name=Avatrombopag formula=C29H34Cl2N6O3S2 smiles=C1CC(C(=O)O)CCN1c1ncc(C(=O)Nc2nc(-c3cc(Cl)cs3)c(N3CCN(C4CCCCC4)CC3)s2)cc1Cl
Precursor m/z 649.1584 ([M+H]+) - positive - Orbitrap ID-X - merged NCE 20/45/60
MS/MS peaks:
big peaks (above 30% of base peak): 267.0533 [C12H12ClN2O3+]. mid-size peaks (5-30%): 55.0540 [C4H7+], 128.0702 [C6H10NO2+], 82.0647 [C5H8N+]. small peaks (below 5%): 649.1605 [C29H35Cl2N6O3S2+], 83.0851 [C6H11+].
